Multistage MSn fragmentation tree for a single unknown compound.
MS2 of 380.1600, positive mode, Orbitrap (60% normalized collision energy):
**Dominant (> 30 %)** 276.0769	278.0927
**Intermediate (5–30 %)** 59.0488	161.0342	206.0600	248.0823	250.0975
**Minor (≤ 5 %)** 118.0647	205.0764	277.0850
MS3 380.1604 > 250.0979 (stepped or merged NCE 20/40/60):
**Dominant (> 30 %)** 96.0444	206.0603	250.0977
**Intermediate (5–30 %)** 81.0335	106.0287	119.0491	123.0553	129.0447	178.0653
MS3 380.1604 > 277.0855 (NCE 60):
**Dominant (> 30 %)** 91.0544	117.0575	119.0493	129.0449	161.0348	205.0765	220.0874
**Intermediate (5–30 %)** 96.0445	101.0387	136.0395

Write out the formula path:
C21H22N3O4+ -(C6H10O3)-> C15H12N3O+
How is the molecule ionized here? [M+H]+
Determine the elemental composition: C21H21N3O4
Class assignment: Benzodiazines
Proposed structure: C#Cc1cccc(Nc2ncnc3cc(OCCOC)c(OCCO)cc23)c1
